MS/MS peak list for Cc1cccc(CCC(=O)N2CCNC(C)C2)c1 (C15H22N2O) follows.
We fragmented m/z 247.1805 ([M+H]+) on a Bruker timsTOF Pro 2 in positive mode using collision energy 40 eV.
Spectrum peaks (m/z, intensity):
101.108 (100), 119.086 (83), 105.070 (73), 91.055 (26), 84.081 (22), 117.070 (17), 103.054 (9), 79.055 (7)
Collision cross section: 154.7
